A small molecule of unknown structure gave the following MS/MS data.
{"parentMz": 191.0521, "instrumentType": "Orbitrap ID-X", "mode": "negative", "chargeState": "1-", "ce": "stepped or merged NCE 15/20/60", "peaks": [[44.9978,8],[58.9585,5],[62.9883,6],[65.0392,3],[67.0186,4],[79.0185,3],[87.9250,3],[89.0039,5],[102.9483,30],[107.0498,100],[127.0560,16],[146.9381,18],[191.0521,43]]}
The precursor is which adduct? [M-H]-. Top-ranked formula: C8H10F2O3. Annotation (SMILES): CC1(C(=O)O)CCOC12CC2(F)F.
